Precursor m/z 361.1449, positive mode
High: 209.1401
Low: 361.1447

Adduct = [M+H]+
Neutral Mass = 360.1368
Candidate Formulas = C24H16N4 (+0.4 ppm), C16H20N6O2S (+2.2 ppm), C13H24N6O2S2 (-7.2 ppm), C10H25ClN6O4S (+8.3 ppm); 90 CHNOPSFCl formulas within 10 ppm
Formula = C16H20N6O2S
Smiles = c1cnnn1CC1(O)CCCN(C(C)c2nc(-c3cccs3)no2)C1
Instrument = Bruker timsTOF Pro 2
Collision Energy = 20 eV
Ccs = 182.3
